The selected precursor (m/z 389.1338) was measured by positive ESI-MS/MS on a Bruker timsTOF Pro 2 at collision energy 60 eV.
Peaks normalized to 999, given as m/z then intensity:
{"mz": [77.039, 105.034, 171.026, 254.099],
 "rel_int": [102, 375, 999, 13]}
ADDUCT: [M+H]+
CANDIDATE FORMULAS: C17H22F2N2O4S (-0.8 ppm), C15H22ClFN6OS (+4.3 ppm), C17H25O8P (-5.6 ppm); 145 CHNOPSFCl formulas within 10 ppm
FORMULA: C17H22F2N2O4S
PRECURSOR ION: C17H23F2N2O4S+
FRAGMENTS: 171.026 C8H5F2O2+, 105.034 C7H5O+, 77.039 C6H5+
DIAGNOSTIC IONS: 77.039 = phenyl
SMILES: O=S1(=O)CCN(C2CCN(Cc3cccc4c3OC(F)(F)O4)CC2)CC1
NAME: 4-{1-[(2,2-difluoro-1,3-dioxaindan-4-yl)methyl]piperidin-4-yl}-1lambda6-thiomorpholine-1,1-dione
